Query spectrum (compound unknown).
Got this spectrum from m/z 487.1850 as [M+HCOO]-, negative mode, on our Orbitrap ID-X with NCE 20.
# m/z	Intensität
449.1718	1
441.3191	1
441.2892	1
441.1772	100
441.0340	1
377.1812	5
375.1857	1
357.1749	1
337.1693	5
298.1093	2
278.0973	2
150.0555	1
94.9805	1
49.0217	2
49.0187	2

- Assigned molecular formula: C25H25F3N2O2
- Identify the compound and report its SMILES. CC1Cc2c([nH]c3ccccc23)C(c2c(F)cc(C=CC(=O)O)cc2F)N1CC(C)(C)F
